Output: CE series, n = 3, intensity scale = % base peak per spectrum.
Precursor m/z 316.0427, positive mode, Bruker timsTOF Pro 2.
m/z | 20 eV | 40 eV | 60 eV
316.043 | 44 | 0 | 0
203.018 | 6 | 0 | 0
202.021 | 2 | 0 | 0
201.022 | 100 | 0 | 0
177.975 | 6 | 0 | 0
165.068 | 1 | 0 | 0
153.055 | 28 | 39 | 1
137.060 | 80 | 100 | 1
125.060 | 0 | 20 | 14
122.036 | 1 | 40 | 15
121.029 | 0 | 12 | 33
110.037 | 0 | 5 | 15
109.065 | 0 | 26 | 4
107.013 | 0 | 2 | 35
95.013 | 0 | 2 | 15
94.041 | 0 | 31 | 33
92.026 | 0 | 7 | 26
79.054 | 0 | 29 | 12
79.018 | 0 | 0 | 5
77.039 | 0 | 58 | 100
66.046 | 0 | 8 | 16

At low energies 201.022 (C8H9O4S+) dominates the spectrum; 77.039 (C6H5+) does so at high energies.
PRECURSOR_TYPE: [M+H]+. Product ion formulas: 201.022 C8H9O4S+; 137.060 C8H9O2+; 125.060 C7H9O2+; 121.029 C7H5O2+; 109.065 C7H9O+; 79.054 C6H7+; 77.039 C6H5+. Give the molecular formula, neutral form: C11H13N3O4S2. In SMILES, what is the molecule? COc1ccc(S(=O)(=O)Nc2nnc(C)s2)cc1OC.
